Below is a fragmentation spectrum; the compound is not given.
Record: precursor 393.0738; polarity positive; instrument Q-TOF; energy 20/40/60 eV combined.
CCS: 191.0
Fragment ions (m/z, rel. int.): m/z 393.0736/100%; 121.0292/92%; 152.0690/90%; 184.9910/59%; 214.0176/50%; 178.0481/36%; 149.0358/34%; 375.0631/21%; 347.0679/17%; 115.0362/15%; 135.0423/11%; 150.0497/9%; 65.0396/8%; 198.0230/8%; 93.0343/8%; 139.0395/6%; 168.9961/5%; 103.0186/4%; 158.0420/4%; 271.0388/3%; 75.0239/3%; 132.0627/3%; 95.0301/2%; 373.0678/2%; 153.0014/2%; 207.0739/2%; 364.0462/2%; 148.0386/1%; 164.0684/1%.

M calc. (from [M+H]+): 393.0738 - 1.0073 = 392.0665 Da
Of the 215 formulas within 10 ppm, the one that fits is C15H15F3N2O5S (+2.9 ppm, RDBE 8).
Taking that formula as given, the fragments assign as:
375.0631 C15H14F3N2O4S+, loss of water (H2O)
347.0679 C14H14F3N2O3S+, loss of formic acid (or H2O + CO) (CH2O2)
178.0481 C7H7F3NO+, loss of C8H9NO4S
152.0690 C6H9F3N+, loss of C9H7NO5S
135.0423 C6H6F3+, loss of C9H10N2O5S
Assign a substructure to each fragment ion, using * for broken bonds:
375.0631 *C(=O)c1ccc(S(=O)(=O)NCC(=O)N2CC=C(C(F)(F)F)CC2)cc1
347.0679 *c1ccc(S(=O)(=O)NCC(=O)N2CC=C(C(F)(F)F)CC2)cc1
178.0481 *C(=O)N1CC=C(C(F)(F)F)CC1
152.0690 *N1CC=C(C(F)(F)F)CC1
The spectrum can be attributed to 4-({2-oxo-2-[4-(trifluoromethyl)-1,2,3,6-tetrahydropyridin-1-yl]ethyl}sulfamoyl)benzoic acid, C15H15F3N2O5S, O=C(O)c1ccc(S(=O)(=O)NCC(=O)N2CC=C(C(F)(F)F)CC2)cc1.
